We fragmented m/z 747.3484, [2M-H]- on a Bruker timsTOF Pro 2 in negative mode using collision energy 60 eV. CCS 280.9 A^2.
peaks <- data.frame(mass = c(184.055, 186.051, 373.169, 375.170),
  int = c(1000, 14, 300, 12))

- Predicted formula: C19H26N4O2S
- The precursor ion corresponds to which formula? C38H51N8O4S2-
- Assign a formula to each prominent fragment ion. 184.055 C7H10N3OS-
- Can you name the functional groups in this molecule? urea; benzene ring
- SMILES: CC(C)Cc1ccccc1CNC(=O)Nc1nnc(C2CCOCC2)s1
